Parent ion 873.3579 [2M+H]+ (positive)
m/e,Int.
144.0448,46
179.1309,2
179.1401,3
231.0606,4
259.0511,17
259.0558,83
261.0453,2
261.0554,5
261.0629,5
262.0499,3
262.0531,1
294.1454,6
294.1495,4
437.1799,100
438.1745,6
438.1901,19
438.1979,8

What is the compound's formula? C21H26F2N4O2S. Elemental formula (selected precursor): C42H53F4N8O4S2+. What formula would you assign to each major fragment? 144.0448 C9H6NO+. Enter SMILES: CN(CC(F)F)C1CCN(C(=O)C2CSCN2C(=O)c2c[nH]c3ccccc23)CC1. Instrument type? Bruker timsTOF Pro 2. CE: stepped 20/40/60 eV.
